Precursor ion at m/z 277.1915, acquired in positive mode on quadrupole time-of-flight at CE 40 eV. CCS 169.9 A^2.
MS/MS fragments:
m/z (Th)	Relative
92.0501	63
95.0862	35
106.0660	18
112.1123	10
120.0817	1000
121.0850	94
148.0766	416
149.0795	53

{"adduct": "[M+H]+", "neutral_mass": "276.1838", "precursor_ion": "C16H25N2O2+", "fragments": "148.0766 C9H10NO+; 120.0817 C8H10N+; 95.0862 C7H11+; 92.0501 C6H6N+", "formula": "C16H24N2O2", "rdbe": "6", "groups": "amide; alcohol; pyridine", "smiles": "O=C(CCCc1ccccn1)NCC1CCCCC1O"}
